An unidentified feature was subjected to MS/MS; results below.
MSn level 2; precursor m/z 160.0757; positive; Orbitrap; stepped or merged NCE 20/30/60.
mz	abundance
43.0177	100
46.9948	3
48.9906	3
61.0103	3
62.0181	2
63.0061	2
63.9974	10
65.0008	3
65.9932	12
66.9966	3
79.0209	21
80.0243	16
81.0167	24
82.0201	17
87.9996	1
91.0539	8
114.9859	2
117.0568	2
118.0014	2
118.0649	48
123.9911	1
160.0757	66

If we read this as [M+H]+, the neutral should be 160.0757 - 1.0073 = 159.0684 Da.
Got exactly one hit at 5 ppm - C10H9NO, +0.1 ppm error, RDBE 7.
Explaining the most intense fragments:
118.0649 C8H8N+, loss of C2H2O
43.0177 C2H3O+, loss of C8H7N
Fragmentation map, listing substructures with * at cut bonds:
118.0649 *c1c[nH]c2ccccc12
Our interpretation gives 3-Acetylindole (C10H9NO): c12ccccc1[nH]cc2C(C)=O
Class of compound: Organoheterocyclic compounds > Indoles and derivatives
